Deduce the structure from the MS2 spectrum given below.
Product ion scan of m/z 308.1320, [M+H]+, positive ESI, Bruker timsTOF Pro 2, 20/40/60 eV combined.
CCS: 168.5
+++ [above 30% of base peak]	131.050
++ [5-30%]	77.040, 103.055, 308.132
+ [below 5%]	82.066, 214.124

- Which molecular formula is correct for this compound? C16H21NO3S
- SMILES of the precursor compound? CCS(=O)(=O)C1CCN(Cc2coc3ccccc23)CC1
